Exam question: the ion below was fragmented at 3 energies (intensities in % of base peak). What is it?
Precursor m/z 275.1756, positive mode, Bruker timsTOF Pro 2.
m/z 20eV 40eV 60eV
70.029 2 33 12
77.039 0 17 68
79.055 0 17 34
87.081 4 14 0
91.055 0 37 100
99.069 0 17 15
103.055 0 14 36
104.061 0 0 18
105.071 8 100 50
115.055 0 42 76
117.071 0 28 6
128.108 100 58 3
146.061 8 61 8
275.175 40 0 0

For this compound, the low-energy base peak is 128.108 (C7H14NO+) and the high-energy base peak is 91.055 (C7H7+).
Adduct: [M+H-CH3OH]+
Formula: C17H26N2O3
Smiles: CCC1(C)CN(C(=O)NCc2cccc(COC)c2)CCO1
